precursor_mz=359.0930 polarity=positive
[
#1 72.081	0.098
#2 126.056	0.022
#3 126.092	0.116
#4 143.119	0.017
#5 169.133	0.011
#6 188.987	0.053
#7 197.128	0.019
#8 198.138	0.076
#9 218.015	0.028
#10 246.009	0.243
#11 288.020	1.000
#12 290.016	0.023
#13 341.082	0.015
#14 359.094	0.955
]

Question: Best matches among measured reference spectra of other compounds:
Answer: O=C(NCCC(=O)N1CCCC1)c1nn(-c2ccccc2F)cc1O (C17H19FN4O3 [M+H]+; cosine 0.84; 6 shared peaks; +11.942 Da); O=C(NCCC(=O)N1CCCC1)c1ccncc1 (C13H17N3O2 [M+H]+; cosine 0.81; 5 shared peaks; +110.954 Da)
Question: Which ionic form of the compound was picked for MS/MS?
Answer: [M+H]+
Question: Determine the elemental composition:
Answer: C16H20Cl2N2O3
Question: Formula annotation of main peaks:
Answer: 288.020 C12H12Cl2NO3+; 246.009 C10H10Cl2NO2+; 126.092 C7H12NO+
Question: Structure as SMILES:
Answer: CC(Oc1ccc(Cl)cc1Cl)C(=O)NCCC(=O)N1CCCC1
Question: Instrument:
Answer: Bruker timsTOF Pro 2
Question: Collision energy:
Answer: 20 eV
Question: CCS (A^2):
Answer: 185.8
